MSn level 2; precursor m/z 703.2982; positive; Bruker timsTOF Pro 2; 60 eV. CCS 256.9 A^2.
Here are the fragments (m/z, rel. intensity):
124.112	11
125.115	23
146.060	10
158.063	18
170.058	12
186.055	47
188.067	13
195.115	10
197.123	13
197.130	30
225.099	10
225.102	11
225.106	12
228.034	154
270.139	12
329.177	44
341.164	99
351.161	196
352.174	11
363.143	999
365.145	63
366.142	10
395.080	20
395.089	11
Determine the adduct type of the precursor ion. [2M+Na]+. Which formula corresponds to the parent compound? C18H20N4O3. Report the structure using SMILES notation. COc1nc(C(=O)N2CCC3C(C2)NC(=O)N3C)cc2ccccc12. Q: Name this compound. (3aR,7aS)-5-(1-methoxyisoquinoline-3-carbonyl)-1-methyl-octahydro-1H-imidazo[4,5-c]pyridin-2-one.
